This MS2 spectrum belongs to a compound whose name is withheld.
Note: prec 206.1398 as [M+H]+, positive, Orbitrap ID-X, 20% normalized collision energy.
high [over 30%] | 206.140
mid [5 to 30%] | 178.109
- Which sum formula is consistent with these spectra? C10H15N5
- Which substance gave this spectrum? trapidil
- What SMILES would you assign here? n12ncnc1nc(C)cc2N(CC)CC
